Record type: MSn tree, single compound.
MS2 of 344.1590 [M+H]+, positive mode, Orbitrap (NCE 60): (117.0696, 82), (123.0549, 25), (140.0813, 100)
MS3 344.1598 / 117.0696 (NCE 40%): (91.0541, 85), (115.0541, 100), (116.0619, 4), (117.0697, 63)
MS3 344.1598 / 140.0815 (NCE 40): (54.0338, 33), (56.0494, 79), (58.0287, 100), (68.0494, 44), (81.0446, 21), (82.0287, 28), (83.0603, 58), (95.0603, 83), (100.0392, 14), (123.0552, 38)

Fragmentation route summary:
C18H22N3O4+, minus C9H13N3O4 gives C9H9+
C18H22N3O4+, minus C12H12O3 gives C6H10N3O+
Formula	C18H21N3O4
Smiles	COC(=O)C(Cc1c[nH]n(C)c1=O)NC(=O)C1Cc2ccccc2C1
